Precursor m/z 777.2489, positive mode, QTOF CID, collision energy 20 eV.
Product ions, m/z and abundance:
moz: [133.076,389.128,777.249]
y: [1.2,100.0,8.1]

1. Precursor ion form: [2M+H]+
2. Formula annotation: C18H20N4O4S
3. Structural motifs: methoxy; nitrile; sulfonamide; urea; benzene ring
4. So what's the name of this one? 1-[(4-cyanophenyl)methyl]-3-[2-(4-methoxy-3-sulfamoylphenyl)ethyl]urea
5. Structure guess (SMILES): C(#N)c1ccc(CNC(=O)NCCc2ccc(OC)c(S(N)(=O)=O)c2)cc1
